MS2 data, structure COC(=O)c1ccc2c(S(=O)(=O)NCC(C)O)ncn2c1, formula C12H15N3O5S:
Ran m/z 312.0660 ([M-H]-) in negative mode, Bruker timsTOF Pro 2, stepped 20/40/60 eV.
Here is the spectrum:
| # | mz | I(rel) |
| ----- | ----- | ----- |
| 1 | 312.0664 | 100 |
| 2 | 254.0243 | 49 |
| 3 | 103.0309 | 24 |
| 4 | 116.0387 | 21 |
| 5 | 175.0515 | 19 |
| 6 | 239.0135 | 11 |
| 7 | 115.0307 | 11 |
| 8 | 147.0186 | 9 |
| 9 | 162.0429 | 8 |
| 10 | 148.0400 | 7 |
| 11 | 89.0279 | 4 |
| 12 | 67.0308 | 3 |
CCS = 175.0
